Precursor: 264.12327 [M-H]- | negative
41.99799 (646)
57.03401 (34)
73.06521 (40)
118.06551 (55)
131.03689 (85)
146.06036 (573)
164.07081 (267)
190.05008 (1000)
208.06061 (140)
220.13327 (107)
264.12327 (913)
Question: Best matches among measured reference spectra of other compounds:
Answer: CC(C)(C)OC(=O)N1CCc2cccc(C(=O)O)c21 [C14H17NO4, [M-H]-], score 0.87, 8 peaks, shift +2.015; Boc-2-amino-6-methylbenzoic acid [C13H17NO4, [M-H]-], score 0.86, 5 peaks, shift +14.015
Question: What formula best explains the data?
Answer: C14H19NO4
Question: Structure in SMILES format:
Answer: CC(NC(=O)OC(C)(C)C)c1cccc(C(=O)O)c1
Question: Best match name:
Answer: (S)-3-(1-TERT-BUTOXYCARBONYLAMINO-ETHYL)-BENZOIC ACID
Question: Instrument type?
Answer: Orbitrap ID-X
Question: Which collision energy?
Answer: merged NCE 20/30/60
